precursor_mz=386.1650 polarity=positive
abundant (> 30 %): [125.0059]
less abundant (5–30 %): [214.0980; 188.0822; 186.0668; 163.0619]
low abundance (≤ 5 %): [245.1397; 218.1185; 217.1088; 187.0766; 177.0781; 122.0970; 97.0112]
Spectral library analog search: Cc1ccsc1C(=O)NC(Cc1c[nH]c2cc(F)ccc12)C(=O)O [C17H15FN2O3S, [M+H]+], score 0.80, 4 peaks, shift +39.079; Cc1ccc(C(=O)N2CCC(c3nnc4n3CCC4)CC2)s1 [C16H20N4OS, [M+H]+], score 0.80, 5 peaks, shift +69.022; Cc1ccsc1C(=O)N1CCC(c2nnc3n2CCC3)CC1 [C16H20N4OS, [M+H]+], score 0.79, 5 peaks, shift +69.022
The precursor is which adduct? [M+H]+
Formulas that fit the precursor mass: C27H19N3 (-0.5 ppm), C19H23N5O2S (+1.2 ppm), C26H24ClN (-5.2 ppm), C21H21F2N3O2 (-6.4 ppm), C16H24F5N3S (-8.8 ppm); 87 CHNOPSFCl formulas within 10 ppm
Formula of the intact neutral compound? C19H23N5O2S
Which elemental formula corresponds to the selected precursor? C19H24N5O2S+
Suggested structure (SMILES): C(C)(NC(=O)c1cscc1C)C1CCN(c2ncnc3onc(C)c23)CC1
What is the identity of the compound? 4-methyl-N-[(1R)-1-(1-{3-methyl-[1,2]oxazolo[5,4-d]pyrimidin-4-yl}piperidin-4-yl)ethyl]thiophene-3-carboxamide
MS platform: Bruker timsTOF Pro 2
Which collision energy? 40 eV
Collision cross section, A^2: 191.1
